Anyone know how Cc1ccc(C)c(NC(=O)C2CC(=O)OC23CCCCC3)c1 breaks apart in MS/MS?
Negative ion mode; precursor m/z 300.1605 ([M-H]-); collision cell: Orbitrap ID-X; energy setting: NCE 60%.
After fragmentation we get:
41.998 5
120.081 59
130.065 5
146.060 5
156.081 50
158.097 5
174.091 100
202.086 25
